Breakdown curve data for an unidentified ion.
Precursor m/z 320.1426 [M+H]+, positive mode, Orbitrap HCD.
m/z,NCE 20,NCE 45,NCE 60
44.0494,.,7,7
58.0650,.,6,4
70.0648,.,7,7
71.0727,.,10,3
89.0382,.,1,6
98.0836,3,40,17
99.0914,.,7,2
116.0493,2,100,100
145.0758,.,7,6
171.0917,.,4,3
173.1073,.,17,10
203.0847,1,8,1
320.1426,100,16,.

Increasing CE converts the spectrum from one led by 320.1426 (C16H22N3O2S+) to one led by 116.0493 (C8H6N+).
Which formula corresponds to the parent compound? C16H21N3O2S
Resolved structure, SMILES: N#Cc1cccc(CN2CCCN(S(=O)(=O)C3CC3)CC2)c1
What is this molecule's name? 3-{[4-(cyclopropanesulfonyl)-1,4-diazepan-1-yl]methyl}benzonitrile
